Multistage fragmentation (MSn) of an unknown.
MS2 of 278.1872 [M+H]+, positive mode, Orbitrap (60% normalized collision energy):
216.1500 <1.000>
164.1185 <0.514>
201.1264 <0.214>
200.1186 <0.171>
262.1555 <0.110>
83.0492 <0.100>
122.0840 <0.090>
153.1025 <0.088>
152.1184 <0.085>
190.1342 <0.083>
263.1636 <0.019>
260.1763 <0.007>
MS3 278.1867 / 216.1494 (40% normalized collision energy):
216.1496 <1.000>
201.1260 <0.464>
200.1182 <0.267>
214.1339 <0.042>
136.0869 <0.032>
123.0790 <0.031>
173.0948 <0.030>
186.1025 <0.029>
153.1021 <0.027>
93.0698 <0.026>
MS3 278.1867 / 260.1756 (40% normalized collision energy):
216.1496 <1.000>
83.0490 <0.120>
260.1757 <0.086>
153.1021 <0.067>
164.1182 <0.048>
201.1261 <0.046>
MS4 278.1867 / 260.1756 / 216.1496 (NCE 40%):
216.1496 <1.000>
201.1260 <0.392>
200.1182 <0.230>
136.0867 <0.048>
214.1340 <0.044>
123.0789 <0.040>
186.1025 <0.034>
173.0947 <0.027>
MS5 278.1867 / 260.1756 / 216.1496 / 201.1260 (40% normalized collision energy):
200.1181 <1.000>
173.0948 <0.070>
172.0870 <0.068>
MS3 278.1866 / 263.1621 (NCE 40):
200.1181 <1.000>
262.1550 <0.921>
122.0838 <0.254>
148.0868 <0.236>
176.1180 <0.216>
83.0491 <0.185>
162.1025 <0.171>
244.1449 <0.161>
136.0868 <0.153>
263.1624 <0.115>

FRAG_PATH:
C15H24N3O2+, minus C2H6O2 gives C13H18N3+
C15H24N3O2+, minus H2O gives C15H22N3O+, minus C2H4O gives C13H18N3+, minus CH3 gives C12H15N3+
C15H24N3O2+, minus CH3 gives C14H21N3O2+
1. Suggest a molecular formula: C15H23N3O2
2. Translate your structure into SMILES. Cc1cc(C(C)C)nc(N2CCC(CC(=O)O)CC2)n1
